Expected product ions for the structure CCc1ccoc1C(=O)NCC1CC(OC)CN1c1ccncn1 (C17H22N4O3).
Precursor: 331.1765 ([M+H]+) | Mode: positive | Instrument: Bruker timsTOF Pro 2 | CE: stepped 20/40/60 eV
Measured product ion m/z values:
mz_array <- c(108.056, 120.056, 123.045, 137.059, 152.083, 160.088, 192.114, 235.120, 299.151, 331.178)
intensity_array <- c(3, 10, 25, 4, 5, 19, 15, 4, 2, 100)
